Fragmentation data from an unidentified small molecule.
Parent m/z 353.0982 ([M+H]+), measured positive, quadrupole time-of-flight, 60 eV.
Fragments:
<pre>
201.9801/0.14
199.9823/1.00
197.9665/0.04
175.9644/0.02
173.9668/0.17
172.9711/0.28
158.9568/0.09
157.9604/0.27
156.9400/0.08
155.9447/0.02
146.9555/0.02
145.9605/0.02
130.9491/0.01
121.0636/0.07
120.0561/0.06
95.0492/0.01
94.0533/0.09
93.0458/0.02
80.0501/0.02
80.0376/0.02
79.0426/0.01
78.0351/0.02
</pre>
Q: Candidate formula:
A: C15H21BrN4O
Q: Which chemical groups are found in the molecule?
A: lactam; aniline nitrogen; piperazine; pyrimidine; aryl bromide
Q: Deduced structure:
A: C1CCCC(CC2C(=O)NCCN2c2ncc(Br)cn2)C1
